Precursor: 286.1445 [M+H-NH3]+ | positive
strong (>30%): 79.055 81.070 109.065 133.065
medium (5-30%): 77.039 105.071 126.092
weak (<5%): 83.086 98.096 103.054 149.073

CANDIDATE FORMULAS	C17H22N2O3 (+2.4 ppm), C16H27ClO3 (-3.6 ppm), C12H22F4N2O2 (+6.7 ppm), C12H20F2N6O (-9.6 ppm); 21 CHNOPSFCl formulas within 10 ppm
FORMULA	C17H22N2O3
FRAGMENTS	133.065 C9H9O+, 109.065 C7H9O+, 81.070 C6H9+
DIAGNOSTIC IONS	77.039 = phenyl
SMILES	NC(=O)C1CCCCC1NC(=O)C1CCOc2ccccc21
INSTRUMENT	Bruker timsTOF Pro 2
COLLISION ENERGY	40 eV
CCS	166.4
